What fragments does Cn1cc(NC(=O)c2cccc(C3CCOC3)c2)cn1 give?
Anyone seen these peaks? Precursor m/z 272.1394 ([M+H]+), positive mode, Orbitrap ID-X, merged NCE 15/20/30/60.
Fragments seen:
272.1395; 100.0
91.0537; 28.7
119.0486; 19.3
242.1289; 11.5
175.0752; 11.3
128.0615; 8.6
131.0853; 8.2
129.0694; 7.6
157.0645; 7.4
96.0553; 6.6
145.0643; 6.5
115.0538; 4.7
124.0504; 4.1
254.1288; 3.5
147.0799; 3.2
107.0486; 3.0
71.0487; 2.7
117.0694; 2.6
119.0851; 2.2
132.0565; 2.0
